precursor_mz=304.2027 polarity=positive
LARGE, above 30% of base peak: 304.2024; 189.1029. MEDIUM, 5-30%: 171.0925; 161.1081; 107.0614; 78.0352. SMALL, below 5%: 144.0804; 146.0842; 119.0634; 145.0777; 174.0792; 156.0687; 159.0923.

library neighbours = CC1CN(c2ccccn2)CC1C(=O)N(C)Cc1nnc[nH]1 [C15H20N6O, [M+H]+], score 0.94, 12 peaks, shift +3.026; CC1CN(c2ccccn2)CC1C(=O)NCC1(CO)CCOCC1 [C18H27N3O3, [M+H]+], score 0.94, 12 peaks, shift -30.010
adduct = [M+H]+
formula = C17H25N3O2
fragments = 189.1029 C11H13N2O+, 171.0925 C11H11N2+, 161.1081 C10H13N2+, 146.0842 C9H10N2+, 145.0777 C9H9N2+, 144.0804 C10H10N+, 107.0614 C6H7N2+, 78.0352 C5H4N+
rdbe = 7
smiles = CC1CN(c2ccccn2)CC1C(=O)N(C)CC1CC(O)C1
instrument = Bruker timsTOF Pro 2
collision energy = 20/40/60 eV combined
ccs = 172.1
